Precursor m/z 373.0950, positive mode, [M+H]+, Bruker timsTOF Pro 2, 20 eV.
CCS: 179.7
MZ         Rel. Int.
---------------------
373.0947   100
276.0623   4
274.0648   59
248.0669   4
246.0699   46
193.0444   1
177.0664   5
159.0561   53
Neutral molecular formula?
C15H15F3N4O2S
Translate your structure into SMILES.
c1cc(C)cc2nc(C(=O)N3CSCC3C(=O)NCC(F)(F)F)cn12
